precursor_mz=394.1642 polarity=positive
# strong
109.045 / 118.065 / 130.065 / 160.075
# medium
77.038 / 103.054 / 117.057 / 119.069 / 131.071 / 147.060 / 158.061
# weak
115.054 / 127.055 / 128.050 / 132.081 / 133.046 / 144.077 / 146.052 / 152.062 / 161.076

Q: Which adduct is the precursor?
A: [M+Na]+
Q: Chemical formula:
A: C22H21N5O
Q: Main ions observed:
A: 130.065 C9H8N+, 118.065 C8H8N+, 77.038 C6H5+
Q: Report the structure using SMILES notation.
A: Cc1cccc(N(Cc2ccccc2)C(=O)c2nc3nc(C)cc(C)n3n2)c1
Q: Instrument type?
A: Bruker timsTOF Pro 2
Q: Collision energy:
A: 60 eV
Q: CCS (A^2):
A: 201.1
